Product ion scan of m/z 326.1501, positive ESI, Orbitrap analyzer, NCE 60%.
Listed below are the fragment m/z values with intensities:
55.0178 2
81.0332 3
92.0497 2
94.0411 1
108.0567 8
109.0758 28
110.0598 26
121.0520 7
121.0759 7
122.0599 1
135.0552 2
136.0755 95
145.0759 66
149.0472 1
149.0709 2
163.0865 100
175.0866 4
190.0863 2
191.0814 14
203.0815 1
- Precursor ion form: [M+H]+
- Which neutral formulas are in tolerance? C18H19N3O3 (+0.6 ppm), C11H19N9OS (-1.5 ppm), C15H20FN3O4 (-3.0 ppm), C16H24NO4P (-4.5 ppm); 19 CHNOPSFCl formulas within 5 ppm
- what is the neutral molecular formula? C18H19N3O3
- Major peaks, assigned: 191.0814 C10H11N2O2+; 163.0865 C9H11N2O+; 145.0759 C9H9N2+; 136.0755 C8H10NO+; 121.0759 C7H9N2+; 121.0520 C7H7NO+; 109.0758 C6H9N2+; 108.0567 C7H8O+
- Inferred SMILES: COc1ccc(N2CC(C(=O)Nc3cc(C)ccn3)CC2=O)cc1
